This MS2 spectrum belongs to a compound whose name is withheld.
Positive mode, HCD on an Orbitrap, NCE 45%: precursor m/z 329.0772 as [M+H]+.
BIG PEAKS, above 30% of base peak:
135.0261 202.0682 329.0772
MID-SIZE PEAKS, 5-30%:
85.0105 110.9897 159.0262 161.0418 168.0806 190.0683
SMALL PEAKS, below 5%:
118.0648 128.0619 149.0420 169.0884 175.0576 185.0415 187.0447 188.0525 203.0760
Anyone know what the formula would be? C17H16N2OS2
Inferred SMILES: c1(-c2ccccc2C)nc(C)c(CNC(=O)c2ccsc2)s1
